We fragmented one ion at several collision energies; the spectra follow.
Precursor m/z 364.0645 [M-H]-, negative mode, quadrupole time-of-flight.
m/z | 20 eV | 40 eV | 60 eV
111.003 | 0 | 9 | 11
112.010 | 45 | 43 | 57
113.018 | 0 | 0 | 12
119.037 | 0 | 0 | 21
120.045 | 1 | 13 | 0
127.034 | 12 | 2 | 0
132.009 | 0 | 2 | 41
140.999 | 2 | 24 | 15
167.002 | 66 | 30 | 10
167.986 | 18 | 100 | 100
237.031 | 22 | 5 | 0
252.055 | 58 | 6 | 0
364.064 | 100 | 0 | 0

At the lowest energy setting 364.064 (C15H15ClN5O2S-) is the base peak; at the highest, 167.986 (C7H3ClNO2-) is.
FRAGMENTS	167.986 C7H3ClNO2-; 132.009 C7H2NO2-; 120.045 C7H6NO-
FORMULA	C15H16ClN5O2S
SMILES	COc1ccc(Cl)cc1NC(=O)CN(C)c1nn2cc(C)nc2s1
NAME	N-(5-chloro-2-methoxyphenyl)-2-[methyl({6-methylimidazo[2,1-b][1,3,4]thiadiazol-2-yl})amino]acetamide
